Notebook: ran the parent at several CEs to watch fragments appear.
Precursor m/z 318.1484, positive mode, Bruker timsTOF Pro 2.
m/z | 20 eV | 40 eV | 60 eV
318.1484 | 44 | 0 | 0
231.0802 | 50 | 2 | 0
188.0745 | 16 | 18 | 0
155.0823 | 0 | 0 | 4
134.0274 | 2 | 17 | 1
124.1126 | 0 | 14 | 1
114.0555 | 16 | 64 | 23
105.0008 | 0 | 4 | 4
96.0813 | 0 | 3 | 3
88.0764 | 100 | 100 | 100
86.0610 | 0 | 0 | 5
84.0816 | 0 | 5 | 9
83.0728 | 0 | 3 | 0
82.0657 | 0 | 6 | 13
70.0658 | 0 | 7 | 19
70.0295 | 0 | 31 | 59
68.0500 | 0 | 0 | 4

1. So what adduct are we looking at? [M+H]+
2. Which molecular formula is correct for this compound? C13H23N3O4S
3. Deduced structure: O=C(NC1CCCN(S(=O)(=O)C2CC2)C1)N1CCOCC1
